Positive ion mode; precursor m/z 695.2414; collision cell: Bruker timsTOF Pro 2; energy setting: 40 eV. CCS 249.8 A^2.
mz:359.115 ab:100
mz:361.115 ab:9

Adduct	[2M+Na]+
Formula	C15H20N4O3S
